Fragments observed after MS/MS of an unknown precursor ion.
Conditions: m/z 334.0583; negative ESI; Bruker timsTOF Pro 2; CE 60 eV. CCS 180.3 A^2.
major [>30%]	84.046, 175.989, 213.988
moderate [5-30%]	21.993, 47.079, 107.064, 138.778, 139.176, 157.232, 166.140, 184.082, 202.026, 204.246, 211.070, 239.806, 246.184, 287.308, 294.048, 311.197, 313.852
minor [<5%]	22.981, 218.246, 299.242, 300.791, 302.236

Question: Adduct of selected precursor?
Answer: [M-H]-
Question: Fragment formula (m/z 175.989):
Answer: C9H3ClNO-
Question: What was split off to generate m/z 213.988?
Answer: C4H9FN2O
Question: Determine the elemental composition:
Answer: C13H13ClF3N3O2
Question: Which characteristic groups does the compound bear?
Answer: lactam, urea, benzene ring, piperazine, trifluoromethyl, aryl chloride
Question: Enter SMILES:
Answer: O=C1CN(C(=O)NC(c2ccc(Cl)cc2)C(F)(F)F)CCN1
